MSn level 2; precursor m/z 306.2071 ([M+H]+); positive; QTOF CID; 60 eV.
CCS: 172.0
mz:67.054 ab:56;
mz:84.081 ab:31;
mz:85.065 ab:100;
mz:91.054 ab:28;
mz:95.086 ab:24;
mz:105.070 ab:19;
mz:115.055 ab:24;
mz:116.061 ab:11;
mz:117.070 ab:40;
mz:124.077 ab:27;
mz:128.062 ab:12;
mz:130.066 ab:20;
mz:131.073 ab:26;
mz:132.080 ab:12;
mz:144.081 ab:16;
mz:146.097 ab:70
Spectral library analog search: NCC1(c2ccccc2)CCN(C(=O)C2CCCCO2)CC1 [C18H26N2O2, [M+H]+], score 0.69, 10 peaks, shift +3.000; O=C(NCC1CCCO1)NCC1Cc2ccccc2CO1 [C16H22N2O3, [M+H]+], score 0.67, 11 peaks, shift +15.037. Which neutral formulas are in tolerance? C18H27NO3 (+2.4 ppm), C16H29F2NS (+3.1 ppm), C12H28N5O2P (+5.8 ppm), C11H24FN7O2 (+7.4 ppm); 10 CHNOPSFCl formulas within 10 ppm. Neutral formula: C18H27NO3. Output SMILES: C1CN(CCOC2CCCCO2)CC(c2ccccc2C)O1.
